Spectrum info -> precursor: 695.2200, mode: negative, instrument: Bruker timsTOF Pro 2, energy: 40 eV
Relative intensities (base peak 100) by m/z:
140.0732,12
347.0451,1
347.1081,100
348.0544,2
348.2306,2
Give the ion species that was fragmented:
[2M-H]-
State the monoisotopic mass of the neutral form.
348.1144
Which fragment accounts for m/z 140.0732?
C7H10NO2-
From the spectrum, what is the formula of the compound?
C17H20N2O4S
Which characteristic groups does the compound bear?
carboxylic acid; sulfonamide; benzene ring; pyridine; piperidine
Compound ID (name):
3-methyl-1-[(7-methylquinolin-8-yl)sulfonyl]piperidine-4-carboxylic acid
Structure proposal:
c1ccnc2c(S(=O)(=O)N3CCC(C(=O)O)C(C)C3)c(C)ccc12
